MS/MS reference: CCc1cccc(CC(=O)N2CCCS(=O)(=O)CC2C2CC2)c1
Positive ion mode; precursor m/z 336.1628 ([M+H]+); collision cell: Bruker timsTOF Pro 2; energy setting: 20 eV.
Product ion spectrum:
<pre>
119.087: 0.53 (C9H11+)
147.081: 0.02 (C10H11O+)
173.064: 0.07 (C8H13O2S+)
190.091: 1.00 (C8H16NO2S+)
192.087: 0.06
204.139: 0.13 (C13H18NO+)
308.168: 0.03 (C17H26NO2S+)
336.163: 0.66 (C18H26NO3S+)
</pre>
Ion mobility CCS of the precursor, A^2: 180.5
